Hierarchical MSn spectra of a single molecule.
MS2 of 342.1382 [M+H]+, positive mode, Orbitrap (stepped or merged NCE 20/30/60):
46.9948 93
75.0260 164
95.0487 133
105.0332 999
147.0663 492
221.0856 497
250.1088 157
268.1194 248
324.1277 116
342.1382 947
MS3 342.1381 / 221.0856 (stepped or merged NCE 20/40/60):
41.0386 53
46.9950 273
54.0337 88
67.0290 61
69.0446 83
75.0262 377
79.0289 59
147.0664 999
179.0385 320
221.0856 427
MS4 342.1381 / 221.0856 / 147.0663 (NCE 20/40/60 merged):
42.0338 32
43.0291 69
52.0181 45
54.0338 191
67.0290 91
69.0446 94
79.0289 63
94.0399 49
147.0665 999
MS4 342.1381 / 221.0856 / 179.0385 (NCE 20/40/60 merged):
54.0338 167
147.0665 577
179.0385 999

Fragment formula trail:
C17H20N5OS+, minus C7H7NO gives C10H13N4S+, minus C3H6S gives C7H7N4+
C17H20N5OS+, minus C7H7NO gives C10H13N4S+, minus C3H6 gives C7H7N4S+
Formula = C17H19N5OS
Smiles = CC(C)Sc1ccc2nnc(CCNC(=O)c3ccccc3)n2n1
